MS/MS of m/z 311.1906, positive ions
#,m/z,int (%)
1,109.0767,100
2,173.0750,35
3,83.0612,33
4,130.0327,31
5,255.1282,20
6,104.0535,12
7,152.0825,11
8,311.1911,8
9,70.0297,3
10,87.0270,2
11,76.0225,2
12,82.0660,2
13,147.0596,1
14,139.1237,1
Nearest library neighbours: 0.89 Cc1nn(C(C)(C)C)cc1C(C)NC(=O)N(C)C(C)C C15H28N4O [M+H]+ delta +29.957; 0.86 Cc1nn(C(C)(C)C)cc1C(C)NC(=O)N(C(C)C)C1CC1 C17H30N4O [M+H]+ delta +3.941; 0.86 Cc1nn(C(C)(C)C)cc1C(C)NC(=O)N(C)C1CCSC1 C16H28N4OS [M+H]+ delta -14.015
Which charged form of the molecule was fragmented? [M+H]+
Candidate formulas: C15H26N4OS (+1.9 ppm), C13H31N2O2PS (-3.4 ppm), C19H28ClF (-9.8 ppm); 20 CHNOPSFCl formulas within 10 ppm
State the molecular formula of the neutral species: C15H26N4OS
Fragmentation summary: 173.0750 C7H13N2OS+, 109.0767 C6H9N2+, 83.0612 C4H7N2+
What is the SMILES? Cc1nn(C(C)(C)C)cc1C(C)NC(=O)N1CCSCC1
Instrument: Bruker timsTOF Pro 2
Which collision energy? stepped 20/40/60 eV
Collision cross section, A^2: 180.6
